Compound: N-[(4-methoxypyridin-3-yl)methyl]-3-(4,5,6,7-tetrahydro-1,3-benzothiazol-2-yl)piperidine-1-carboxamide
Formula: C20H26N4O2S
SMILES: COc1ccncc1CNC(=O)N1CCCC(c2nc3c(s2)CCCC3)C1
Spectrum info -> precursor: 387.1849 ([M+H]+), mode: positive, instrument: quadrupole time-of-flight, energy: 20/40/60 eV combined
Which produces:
387.1857;93 <C20H27N4O2S+> / 249.1061;100 <C13H17N2OS+> / 223.1266;33 <C12H19N2S+> / 194.1000;17 <C11H16NS+> / 165.0664;38 <C8H9N2O2+> / 152.0533;19 <C8H10NS+> / 122.0605;20 <C7H8NO+> / 92.0499;12 <C6H6N+>
CCS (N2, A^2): 184.5
